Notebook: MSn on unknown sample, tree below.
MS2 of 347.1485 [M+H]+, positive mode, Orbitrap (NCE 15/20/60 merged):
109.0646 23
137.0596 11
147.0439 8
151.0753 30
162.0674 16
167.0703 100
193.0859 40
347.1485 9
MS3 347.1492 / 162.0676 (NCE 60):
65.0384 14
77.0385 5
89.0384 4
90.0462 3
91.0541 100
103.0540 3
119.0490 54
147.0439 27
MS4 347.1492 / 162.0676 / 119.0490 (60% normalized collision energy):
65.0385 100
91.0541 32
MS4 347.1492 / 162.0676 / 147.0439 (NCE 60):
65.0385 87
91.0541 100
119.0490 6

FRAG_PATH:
C19H23O6+, minus C9H13O4 gives C10H10O2+, minus C2H3O gives C8H7O+
C19H23O6+, minus C9H13O4 gives C10H10O2+, minus CH3 gives C9H7O2+
{"formula": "C19H22O6", "smiles": "COc1cc(OC)c2c(c1)OC(c1ccc(OC)c(OC)c1)C(O)C2", "name": "Catechin tetramethylether"}
